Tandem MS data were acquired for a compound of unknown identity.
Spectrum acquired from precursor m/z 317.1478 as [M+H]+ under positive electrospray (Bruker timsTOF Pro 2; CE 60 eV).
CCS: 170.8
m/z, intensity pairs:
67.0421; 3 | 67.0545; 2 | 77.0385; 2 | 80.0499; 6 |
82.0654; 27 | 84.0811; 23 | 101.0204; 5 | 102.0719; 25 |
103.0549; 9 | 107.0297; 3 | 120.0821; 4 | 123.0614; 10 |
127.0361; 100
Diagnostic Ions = 77.0385 = phenyl
Formula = C15H19F3N2O2
Smiles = CCC(NC(=O)N1CC(F)CC1CO)c1ccc(F)cc1F
